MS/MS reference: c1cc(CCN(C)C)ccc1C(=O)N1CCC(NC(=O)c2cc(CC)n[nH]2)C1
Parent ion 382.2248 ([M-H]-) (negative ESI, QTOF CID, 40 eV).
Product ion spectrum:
ABUNDANT, above 30% of base peak: 95.0622 178.0974 190.0991. LESS ABUNDANT, 5-30%: 138.0677 191.1196 382.2199. LOW ABUNDANCE, below 5%: 137.0708 270.1585.
Collision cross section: 206.7
